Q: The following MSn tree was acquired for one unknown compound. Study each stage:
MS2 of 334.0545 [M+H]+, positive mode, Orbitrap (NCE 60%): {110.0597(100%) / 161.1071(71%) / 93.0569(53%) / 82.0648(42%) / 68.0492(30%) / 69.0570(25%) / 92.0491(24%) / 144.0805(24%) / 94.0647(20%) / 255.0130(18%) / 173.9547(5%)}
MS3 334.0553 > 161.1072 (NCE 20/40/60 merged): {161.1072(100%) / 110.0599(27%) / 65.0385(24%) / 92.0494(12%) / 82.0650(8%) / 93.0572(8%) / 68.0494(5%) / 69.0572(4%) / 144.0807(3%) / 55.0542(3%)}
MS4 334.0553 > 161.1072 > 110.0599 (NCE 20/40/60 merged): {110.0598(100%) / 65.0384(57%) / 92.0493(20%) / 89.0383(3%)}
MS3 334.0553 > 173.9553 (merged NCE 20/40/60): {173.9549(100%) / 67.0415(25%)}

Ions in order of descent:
C15H17BrN3O+ -(C5H4BrNO)-> C10H13N2+
C15H17BrN3O+ -(C10H12N2)-> C5H5BrNO+
Deduce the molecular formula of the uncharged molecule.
C15H16BrN3O
Can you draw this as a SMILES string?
Brc1cnccc1OC1CCN(Cc2ccccn2)C1
Compound:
3-bromo-4-({1-[(pyridin-2-yl)methyl]pyrrolidin-3-yl}oxy)pyridine
